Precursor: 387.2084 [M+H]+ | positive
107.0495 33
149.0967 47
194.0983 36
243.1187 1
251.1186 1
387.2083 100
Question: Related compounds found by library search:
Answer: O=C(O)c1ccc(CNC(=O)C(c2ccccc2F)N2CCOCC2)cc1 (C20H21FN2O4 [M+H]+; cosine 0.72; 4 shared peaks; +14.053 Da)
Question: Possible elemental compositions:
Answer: C22H27FN2O3 (+1.4 ppm), C14H26N8O5 (-3.9 ppm), C16H28FN6O2P (+4.1 ppm), C11H31N8O3PS (+8.7 ppm); 74 CHNOPSFCl formulas within 10 ppm
Question: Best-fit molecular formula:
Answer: C22H27FN2O3
Question: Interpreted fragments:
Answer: 194.0983 C11H13FNO+; 107.0495 C7H7O+
Question: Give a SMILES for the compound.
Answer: c1cc(OC(C)C)ccc1CNC(=O)C(c1ccccc1F)N1CCOCC1
Question: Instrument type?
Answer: Bruker timsTOF Pro 2
Question: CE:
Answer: 20 eV
Question: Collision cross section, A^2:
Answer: 199.2
